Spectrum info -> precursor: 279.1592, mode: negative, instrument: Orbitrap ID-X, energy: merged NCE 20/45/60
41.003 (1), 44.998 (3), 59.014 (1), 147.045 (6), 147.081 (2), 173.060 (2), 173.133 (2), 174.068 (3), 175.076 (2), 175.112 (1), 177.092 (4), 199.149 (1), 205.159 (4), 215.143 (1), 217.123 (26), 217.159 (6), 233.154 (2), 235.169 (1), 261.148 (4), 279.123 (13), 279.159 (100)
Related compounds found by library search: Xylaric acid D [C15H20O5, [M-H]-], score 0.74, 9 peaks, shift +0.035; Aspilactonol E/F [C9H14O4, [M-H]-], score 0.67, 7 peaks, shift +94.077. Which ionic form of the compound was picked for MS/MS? [M-H]-. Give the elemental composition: C16H24O4. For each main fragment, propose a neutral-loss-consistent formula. 217.159 C15H21O-, 217.123 C14H17O2-, 147.045 C9H7O2-. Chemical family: Carboxylic acids. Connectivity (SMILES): CC1CCC2(C=O)C(CO)=CCCC2C1(C)CC(=O)O.
